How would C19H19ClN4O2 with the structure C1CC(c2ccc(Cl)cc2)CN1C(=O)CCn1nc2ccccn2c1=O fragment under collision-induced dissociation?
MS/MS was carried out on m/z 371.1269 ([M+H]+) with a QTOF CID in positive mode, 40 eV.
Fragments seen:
{93.045, 2}, {130.078, 2}, {136.051, 100}, {148.051, 14}, {165.047, 6}, {182.074, 7}, {190.062, 8}, {236.084, 30}
Collision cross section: 191.9
